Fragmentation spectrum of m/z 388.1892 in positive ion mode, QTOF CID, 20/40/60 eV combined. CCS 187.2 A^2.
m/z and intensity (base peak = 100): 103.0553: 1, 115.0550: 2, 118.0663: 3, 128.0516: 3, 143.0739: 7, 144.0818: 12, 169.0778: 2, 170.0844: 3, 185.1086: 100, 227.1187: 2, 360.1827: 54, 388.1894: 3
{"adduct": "[M+H]+", "neutral_mass": "387.1808", "precursor_ion": "C21H22N7O+", "fragments": "185.1086 C12H13N2+; 128.0516 C9H6N+; 118.0663 C8H8N+", "formula": "C21H21N7O", "rdbe": "15", "groups": "amide, benzene ring, pyrazole", "name": "3-(3,5-dimethyl-1-phenyl-1H-pyrazol-4-yl)-N-[3-(1H-1,2,3,4-tetrazol-1-yl)phenyl]propanamide", "smiles": "Cc1nn(-c2ccccc2)c(C)c1CCC(=O)Nc1cccc(-n2cnnn2)c1"}
